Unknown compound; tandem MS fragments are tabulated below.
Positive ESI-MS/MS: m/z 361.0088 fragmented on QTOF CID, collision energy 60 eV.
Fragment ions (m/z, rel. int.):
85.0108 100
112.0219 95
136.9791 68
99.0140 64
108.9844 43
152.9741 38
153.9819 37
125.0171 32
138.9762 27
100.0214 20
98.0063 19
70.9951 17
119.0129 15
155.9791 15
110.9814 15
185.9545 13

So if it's [M+H]+, the molecule itself is 361.0088 - 1.0073 = 360.0015 Da.
Accurate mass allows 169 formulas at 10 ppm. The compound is C13H13ClN2O4S2 (+2.8 ppm, 8 rings plus double bonds).
Peak-by-peak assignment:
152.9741 C7H2ClO2+, loss of C6H12N2O2S2
136.9791 C7H2ClO+, loss of C6H12N2O3S2
112.0219 C5H6NS+, loss of C8H8ClNO4S
108.9844 C6H2Cl+, loss of C7H12N2O4S2
99.0140 C4H5NS+, loss of C9H9ClNO4S
The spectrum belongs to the C13H13ClN2O4S2 compound c1(S(=O)(=O)NCCc2cscn2)ccc(C(=O)OC)c(Cl)c1.
